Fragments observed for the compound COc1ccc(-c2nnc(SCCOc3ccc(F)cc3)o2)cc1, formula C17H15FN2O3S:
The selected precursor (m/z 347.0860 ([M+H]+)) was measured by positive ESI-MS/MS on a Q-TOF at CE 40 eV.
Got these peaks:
>30%	133.053	135.045	109.045	91.054	111.061
5-30%	95.029	139.056	142.997	119.049	115.002	151.009	166.032
